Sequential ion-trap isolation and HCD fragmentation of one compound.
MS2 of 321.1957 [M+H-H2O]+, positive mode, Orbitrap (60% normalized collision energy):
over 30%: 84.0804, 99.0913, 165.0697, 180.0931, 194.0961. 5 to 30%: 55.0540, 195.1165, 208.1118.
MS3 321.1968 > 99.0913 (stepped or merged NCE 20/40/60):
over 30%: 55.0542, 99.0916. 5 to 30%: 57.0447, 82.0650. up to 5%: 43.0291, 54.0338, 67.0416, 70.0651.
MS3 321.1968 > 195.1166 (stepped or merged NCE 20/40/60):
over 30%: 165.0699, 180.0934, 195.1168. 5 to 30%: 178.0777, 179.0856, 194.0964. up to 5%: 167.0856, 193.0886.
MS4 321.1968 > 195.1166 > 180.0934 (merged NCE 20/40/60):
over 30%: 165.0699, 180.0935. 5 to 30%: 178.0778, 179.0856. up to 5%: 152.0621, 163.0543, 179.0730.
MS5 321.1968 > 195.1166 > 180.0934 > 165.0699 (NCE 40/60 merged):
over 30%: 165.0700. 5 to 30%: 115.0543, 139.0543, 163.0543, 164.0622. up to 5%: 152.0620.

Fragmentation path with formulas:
C21H25N2O+ -(C16H14O)-> C5H11N2+
C21H25N2O+ -(C6H10N2O)-> C15H15+ -(CH3)-> C14H12+ -(CH3)-> C13H9+
Proposed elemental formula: C21H26N2O2. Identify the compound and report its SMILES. Cc1cccc(C(O)(C(=O)NN2CCCCC2)c2cccc(C)c2)c1.
